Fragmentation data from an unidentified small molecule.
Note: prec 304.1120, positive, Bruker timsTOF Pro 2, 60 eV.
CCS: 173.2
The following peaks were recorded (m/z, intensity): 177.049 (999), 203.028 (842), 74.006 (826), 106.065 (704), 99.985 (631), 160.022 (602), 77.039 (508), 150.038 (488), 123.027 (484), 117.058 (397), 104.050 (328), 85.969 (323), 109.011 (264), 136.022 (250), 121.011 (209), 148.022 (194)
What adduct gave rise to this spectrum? [M+H]+
exact_mass_neutral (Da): 303.1041
Precursor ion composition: C15H18N3O2S+
What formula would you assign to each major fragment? 203.028 C10H7N2OS+, 177.049 C9H9N2S+, 160.022 C9H6NS+, 77.039 C6H5+
Write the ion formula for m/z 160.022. C9H6NS+
Which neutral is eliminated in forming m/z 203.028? C5H11NO
Structurally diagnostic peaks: 77.039 = phenyl
Give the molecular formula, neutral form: C15H17N3O2S
Q: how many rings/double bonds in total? 9
Notes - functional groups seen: alcohol, urea, benzene ring
Structural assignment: O=C(NCC(O)C1CC1)Nc1cc(-c2ccccc2)ns1
